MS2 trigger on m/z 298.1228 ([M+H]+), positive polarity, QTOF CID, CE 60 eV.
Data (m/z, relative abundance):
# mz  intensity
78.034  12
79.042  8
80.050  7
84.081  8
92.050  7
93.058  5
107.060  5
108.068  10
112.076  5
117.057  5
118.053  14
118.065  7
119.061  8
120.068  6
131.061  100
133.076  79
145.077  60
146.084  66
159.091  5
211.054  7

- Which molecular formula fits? C13H19N3O3S
- Structure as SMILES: CN1CC(N(C)c2ccc(S(C)(=O)=O)cn2)CCC1=O
